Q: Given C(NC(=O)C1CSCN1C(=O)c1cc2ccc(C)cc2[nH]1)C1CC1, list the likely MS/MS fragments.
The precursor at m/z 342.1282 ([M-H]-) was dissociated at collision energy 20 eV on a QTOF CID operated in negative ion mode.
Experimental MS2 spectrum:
**s (>30%)** 296.1408 [C17H18N3O2-]
**m (5-30%)** 199.0872 [C12H11N2O-],278.1276 [C17H16N3O-]
**w (<5%)** 278.1345
